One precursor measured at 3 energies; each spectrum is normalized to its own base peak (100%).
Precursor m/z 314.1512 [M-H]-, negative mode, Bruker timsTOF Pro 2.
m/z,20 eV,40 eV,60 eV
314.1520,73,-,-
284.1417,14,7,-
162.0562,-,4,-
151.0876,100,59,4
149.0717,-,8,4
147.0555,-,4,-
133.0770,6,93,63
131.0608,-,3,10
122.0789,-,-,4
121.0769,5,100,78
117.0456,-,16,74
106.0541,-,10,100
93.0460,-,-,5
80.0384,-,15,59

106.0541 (C6H6N2-) becomes the base peak at high energy, while 151.0876 (C8H11N2O-) holds that role at low energy.
- What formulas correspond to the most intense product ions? 284.1417 C16H18N3O2-, 151.0876 C8H11N2O-, 133.0770 C8H9N2-, 121.0769 C7H9N2-, 117.0456 C7H5N2-, 106.0541 C6H6N2-, 80.0384 C4H4N2-
- Which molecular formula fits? C17H21N3O3
- In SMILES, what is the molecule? O=C(NCc1cccc(CO)c1)C1CCCOC1c1ncc[nH]1
